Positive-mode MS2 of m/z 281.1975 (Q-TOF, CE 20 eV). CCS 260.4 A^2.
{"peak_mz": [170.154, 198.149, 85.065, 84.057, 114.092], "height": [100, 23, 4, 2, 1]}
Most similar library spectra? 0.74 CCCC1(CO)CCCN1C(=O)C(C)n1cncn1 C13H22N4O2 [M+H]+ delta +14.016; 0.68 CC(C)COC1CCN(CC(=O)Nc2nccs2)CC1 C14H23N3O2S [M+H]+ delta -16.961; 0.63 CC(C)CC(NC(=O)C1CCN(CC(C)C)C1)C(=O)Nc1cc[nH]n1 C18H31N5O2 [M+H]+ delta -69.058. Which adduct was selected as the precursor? [M+H]+. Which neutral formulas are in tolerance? C14H24N4O2 (+1.1 ppm), C9H25ClN8 (+4.1 ppm), C12H29N2O3P (-4.8 ppm), C13H29ClN2O2 (-5.5 ppm); 7 CHNOPSFCl formulas within 10 ppm. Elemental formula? C14H24N4O2. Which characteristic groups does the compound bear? amide; pyrazole. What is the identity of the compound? (2S)-2-(2,2-dimethylpropanamido)-4-methyl-N-(1H-pyrazol-4-yl)pentanamide. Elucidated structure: CC(C)CC(NC(=O)C(C)(C)C)C(=O)Nc1cn[nH]c1.
